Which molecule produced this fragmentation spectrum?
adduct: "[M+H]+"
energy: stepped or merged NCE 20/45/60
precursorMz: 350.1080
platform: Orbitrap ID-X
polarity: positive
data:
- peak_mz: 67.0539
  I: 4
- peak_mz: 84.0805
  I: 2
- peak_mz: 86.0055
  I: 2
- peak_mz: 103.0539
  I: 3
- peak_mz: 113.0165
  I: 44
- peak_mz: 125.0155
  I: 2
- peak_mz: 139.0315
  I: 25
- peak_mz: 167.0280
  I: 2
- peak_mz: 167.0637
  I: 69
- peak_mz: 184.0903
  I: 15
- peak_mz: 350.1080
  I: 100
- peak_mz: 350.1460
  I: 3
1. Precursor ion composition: C17H21ClN3OS+
2. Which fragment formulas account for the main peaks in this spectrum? 167.0637 C8H11N2S+; 139.0315 C8H8Cl+; 113.0165 C4H5N2S+
3. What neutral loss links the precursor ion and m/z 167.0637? C9H10ClNO
4. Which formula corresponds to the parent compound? C17H20ClN3OS
5. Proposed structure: C(CC(=O)NCC1CCCN1c1nccs1)c1cccc(Cl)c1
